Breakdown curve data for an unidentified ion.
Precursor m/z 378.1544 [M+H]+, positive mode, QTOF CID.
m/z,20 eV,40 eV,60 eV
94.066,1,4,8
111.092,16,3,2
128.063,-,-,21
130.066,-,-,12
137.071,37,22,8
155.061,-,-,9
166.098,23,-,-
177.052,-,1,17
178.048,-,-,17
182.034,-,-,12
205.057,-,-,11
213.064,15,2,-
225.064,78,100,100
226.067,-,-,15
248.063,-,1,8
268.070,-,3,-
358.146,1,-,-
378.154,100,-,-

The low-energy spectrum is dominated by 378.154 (C18H19F3N5O+), the high-energy spectrum by 225.064 (C11H8F3N2+).
FORMULA	C18H18F3N5O
SMILES	N#CC1CCN(C(=O)NCc2ccc(-n3ccc(C(F)(F)F)n3)cc2)CC1
NAME	4-cyano-N-({4-[3-(trifluoromethyl)-1H-pyrazol-1-yl]phenyl}methyl)piperidine-1-carboxamide
